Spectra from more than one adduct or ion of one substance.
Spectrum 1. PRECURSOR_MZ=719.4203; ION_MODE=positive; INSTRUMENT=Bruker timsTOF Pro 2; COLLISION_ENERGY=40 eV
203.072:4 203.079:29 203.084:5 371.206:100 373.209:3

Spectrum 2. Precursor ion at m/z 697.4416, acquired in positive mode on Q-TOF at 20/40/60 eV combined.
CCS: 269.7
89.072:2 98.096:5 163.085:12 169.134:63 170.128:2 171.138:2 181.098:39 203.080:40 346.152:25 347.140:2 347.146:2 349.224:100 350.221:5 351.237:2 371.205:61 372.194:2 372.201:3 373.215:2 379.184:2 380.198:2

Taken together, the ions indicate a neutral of 348.2155 from 719.4203 as [2M+Na]+, 348.2172 from 697.4416 as [2M+H]+.
Q: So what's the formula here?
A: C18H28N4O3
Q: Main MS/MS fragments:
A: from the [2M+Na]+ precursor, 371.206 C18H28N4NaO3+; 203.079 C9H12N2NaO2+
Q: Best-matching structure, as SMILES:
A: CCNC(=O)NC1CCC(OC(=O)c2nc(C)n3c2CCCC3)CC1
